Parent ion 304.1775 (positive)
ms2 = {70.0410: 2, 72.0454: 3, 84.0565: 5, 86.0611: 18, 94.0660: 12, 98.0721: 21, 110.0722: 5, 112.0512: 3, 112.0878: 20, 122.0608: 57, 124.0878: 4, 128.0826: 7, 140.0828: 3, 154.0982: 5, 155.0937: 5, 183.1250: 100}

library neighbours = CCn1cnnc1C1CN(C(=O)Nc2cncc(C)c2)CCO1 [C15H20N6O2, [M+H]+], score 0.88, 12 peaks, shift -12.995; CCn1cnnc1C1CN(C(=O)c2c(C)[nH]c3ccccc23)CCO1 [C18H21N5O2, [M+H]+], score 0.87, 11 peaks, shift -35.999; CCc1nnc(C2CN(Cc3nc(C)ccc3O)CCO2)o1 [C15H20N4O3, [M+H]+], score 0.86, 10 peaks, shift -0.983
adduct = [M+H]+
formula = C15H21N5O2
fragments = 183.1250 C8H15N4O+, 122.0608 C7H8NO+, 98.0721 C4H8N3+
groups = tertiary amine, pyridine, morpholine
smiles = C1C(c2nncn2CC)OCCN1Cc1nc(C)ccc1O
instrument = Bruker timsTOF Pro 2
collision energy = 40 eV
ccs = 165.7
